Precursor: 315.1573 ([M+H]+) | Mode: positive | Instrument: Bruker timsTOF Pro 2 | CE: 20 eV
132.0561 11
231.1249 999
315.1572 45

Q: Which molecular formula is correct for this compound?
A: C15H18N6O2
Q: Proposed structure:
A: n1cccn2cc(CN3CCOC(C)C3c3nc(C)no3)nc12
Q: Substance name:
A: (2R,3S)-4-({imidazo[1,2-a]pyrimidin-2-yl}methyl)-2-methyl-3-(3-methyl-1,2,4-oxadiazol-5-yl)morpholine
